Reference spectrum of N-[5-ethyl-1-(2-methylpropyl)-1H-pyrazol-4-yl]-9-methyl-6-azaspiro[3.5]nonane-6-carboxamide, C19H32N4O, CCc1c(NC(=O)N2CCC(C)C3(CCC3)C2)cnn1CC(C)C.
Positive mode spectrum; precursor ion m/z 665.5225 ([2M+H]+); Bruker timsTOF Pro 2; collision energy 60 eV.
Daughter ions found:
138.0671 (Intensität 0.101) C6H8N3O+
140.1443 (Intensität 0.199) C9H18N+
194.1299 (Intensität 1.000) C10H16N3O+
333.2656 (Intensität 0.616) C19H33N4O+
Ion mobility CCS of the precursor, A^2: 272.9
